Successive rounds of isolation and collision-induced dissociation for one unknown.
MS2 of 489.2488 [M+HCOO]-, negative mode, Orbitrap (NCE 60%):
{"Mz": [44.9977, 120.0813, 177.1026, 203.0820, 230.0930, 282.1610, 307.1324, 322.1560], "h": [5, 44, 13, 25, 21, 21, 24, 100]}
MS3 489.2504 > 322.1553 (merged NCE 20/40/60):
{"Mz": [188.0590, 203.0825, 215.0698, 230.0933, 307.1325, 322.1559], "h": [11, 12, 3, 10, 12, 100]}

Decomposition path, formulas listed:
C28H33N4O4- -(C9H13NO2)-> C19H20N3O2-
What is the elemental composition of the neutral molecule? C27H32N4O2
Top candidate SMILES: Cc1ccc(NC(=O)Cn2c(C(C)C)nc3c(c2=O)CN(Cc2ccccc2)CC3)cc1C
